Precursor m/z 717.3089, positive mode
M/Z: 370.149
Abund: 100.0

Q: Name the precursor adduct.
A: [2M+Na]+
Q: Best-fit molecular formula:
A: C16H21N5O4
Q: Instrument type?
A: Bruker timsTOF Pro 2
Q: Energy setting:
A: 40 eV
Q: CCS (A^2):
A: 261.9
